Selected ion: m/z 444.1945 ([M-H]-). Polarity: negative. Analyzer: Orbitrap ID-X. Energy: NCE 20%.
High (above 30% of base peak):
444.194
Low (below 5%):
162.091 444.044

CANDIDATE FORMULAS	C19H24F5N7 (+1.0 ppm), C23H31N3O4S (-3.9 ppm), C23H37ClFNS2 (-5.0 ppm); 66 CHNOPSFCl formulas within 5 ppm
FORMULA	C23H31N3O4S
SMILES	CC(C)C(=O)Nc1ccc(S(=O)(=O)NCCCN2CCOC(c3ccccc3)C2)cc1
